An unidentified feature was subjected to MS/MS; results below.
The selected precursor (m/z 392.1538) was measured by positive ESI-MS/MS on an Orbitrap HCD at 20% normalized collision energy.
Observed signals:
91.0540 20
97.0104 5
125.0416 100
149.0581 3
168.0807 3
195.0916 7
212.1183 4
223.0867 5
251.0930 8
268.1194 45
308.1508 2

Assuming [M+H]+, subtracting the adduct gives 392.1538 - 1.0073 = 391.1465 Da for the neutral.
For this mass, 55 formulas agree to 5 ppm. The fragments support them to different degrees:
C13H22F5N5OS 0.0 ppm, 92%
C17H26FNO6S +0.1 ppm, 92%
C21H21N5OS -0.4 ppm, 100%
C13H23ClFN9S -1.1 ppm, 92%
C18H22FN5O2S -3.3 ppm, 100%
Fragment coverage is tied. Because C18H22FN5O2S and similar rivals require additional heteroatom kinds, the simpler C21H21N5OS is chosen (-0.4 ppm; RDBE 14).
Sub-formulas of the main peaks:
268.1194 C14H14N5O+, loss of C7H8S
251.0930 C14H11N4O+, loss of C7H11NS
125.0416 C7H9S+, loss of C14H13N5O
97.0104 C5H5S+, loss of C16H17N5O
91.0540 C7H7+, loss of C14H15N5OS; benzyl/tropylium
Annotation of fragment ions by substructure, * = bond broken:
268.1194 *NC(=O)c1nnn(Cc2ccccc2)c1-n1cccc1
251.0930 *C(=O)c1nnn(Cc2ccccc2)c1-n1cccc1
125.0416 *C(CC)c1cccs1
97.0104 *C(*)c1cccs1
The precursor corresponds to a C21H21N5OS species with structure CCC(NC(=O)c1nnn(Cc2ccccc2)c1-n1cccc1)c1cccs1.
